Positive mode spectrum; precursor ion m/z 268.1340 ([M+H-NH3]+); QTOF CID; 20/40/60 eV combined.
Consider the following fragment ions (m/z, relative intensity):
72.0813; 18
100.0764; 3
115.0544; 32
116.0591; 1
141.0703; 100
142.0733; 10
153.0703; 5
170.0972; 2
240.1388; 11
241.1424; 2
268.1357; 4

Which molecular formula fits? C17H20N2O2
Substructures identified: amide, benzene ring
Structure, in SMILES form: CC(C)(CNC(=O)Cc1cccc2ccccc12)C(N)=O
